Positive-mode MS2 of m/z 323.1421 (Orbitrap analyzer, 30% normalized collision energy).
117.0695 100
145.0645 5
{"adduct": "[M+H]+", "candidate_formulas": "C15H24ClFO4 (+0.3 ppm), C16H22N2O3S (-0.9 ppm), C11H23ClN6OS (+1.8 ppm), C17H15FN6 (+1.9 ppm), C17H23O4P (+4.4 ppm); 22 CHNOPSFCl formulas within 5 ppm", "formula": "C16H22N2O3S", "precursor_ion": "C16H23N2O3S+", "smiles": "CCS(=O)(=O)N1CCN(C(=O)C2(c3ccccc3)CC2)CC1"}
